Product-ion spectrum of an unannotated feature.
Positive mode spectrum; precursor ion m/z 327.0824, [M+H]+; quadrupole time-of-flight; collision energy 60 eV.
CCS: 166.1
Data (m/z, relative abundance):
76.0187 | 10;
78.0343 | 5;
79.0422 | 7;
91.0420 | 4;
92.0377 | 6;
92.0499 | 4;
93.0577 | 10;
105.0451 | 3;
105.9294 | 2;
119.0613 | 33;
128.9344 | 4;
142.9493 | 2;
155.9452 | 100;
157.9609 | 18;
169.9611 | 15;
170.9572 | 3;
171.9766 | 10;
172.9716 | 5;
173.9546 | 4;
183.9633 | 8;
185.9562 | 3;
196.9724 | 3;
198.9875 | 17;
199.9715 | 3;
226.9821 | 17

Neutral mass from [M+H]+: 327.0824 - 1.0073 = 326.0751 Da.
Elemental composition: C13H19BrN4O, +2.8 ppm, RDBE 6.
Interpretation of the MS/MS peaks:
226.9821 C8H8BrN2O+, loss of C5H12N2
198.9875 C7H8BrN2+, loss of C6H12N2O
169.9611 C6H5BrN+, loss of C7H15N3O
157.9609 C5H5BrN+, loss of C8H15N3O
155.9452 C5H3BrN+, loss of C8H17N3O
119.0613 C7H7N2+, loss of C6H13BrN2O
93.0577 C6H7N+, loss of C7H13BrN3O
Putative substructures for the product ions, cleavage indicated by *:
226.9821 *C(=O)c1cc(Br)cnc1N(C)C
198.9875 *c1cc(Br)cnc1N(C)C
157.9609 *c1cc(Br)cnc1*
155.9452 *c1cc(Br)cnc1*
All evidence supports C13H19BrN4O with the connectivity CN(C)c1ncc(Br)cc1C(=O)N1CCC(CN)C1.
